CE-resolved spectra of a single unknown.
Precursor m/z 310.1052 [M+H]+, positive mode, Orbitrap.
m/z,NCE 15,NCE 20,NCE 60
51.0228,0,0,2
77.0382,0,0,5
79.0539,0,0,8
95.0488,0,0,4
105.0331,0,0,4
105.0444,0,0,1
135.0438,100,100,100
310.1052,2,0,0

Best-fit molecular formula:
C16H14F3NO2
Proposed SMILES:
FC(F)(F)c1ccccc1CNCc1ccc2c(c1)OCO2
